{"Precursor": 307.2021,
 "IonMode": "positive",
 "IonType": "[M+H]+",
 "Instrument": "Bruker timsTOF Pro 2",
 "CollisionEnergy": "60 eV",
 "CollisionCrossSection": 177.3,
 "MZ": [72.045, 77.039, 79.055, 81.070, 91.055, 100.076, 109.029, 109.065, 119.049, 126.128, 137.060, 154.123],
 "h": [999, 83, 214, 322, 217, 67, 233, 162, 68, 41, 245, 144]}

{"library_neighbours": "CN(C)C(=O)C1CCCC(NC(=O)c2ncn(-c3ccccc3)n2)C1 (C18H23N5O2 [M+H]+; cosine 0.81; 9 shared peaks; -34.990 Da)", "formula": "C17H26N2O3", "fragments": "154.123 C9H16NO+, 137.060 C8H9O2+, 109.065 C7H9O+, 91.055 C7H7+, 81.070 C6H9+, 79.055 C6H7+, 77.039 C6H5+, 72.045 C3H6NO+", "smiles": "CC(C)c1ccoc1C(=O)NC1CCCC(C(=O)N(C)C)C1"}
